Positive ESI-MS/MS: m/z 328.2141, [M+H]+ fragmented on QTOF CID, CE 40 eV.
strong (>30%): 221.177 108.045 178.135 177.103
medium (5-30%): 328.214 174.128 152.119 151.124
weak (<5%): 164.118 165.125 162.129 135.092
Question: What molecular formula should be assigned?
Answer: C18H25N5O
Question: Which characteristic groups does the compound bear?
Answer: amide, piperazine, pyrimidine
Question: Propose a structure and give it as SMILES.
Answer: Cc1cc(N2CCN(C(=O)c3c[nH]cc3C)CC2)nc(C(C)C)n1
